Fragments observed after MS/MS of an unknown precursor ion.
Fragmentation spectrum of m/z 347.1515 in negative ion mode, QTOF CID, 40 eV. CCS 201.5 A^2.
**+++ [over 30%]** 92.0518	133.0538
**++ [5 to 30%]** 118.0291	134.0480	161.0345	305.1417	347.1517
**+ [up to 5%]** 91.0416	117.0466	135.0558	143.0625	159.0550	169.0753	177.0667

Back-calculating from [M-H]-, 347.1515 + 1.0073 yields a neutral mass of 348.1588 Da.
Elemental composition C20H20N4O2 (+0.4 ppm, RDBE 13), picked from 60 formulas within 10 ppm.
Sub-formulas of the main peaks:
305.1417 C18H17N4O-, loss of ketene (C2H2O)
169.0753 C11H9N2-, loss of C9H10N2O2
161.0345 C8H5N2O2-, loss of C12H14N2
135.0558 C7H7N2O-, loss of C13H12N2O
134.0480 C7H6N2O-, loss of C13H13N2O
118.0291 C7H4NO-, loss of C13H15N3O
92.0518 C6H6N-, loss of C14H13N3O2
Assign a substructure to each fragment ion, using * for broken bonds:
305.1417 *Nc1ccc(C(=O)NC(C)c2ccc(-n3ccnc3)cc2)cc1
169.0753 *C(C)c1ccc(-n2ccnc2)cc1
161.0345 *NC(=O)c1ccc(NC(*)=O)cc1
135.0558 *NC(=O)c1ccc(N*)cc1
We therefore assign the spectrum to CC(=O)Nc1ccc(C(=O)NC(C)c2ccc(-n3ccnc3)cc2)cc1, a compound of formula C20H20N4O2.
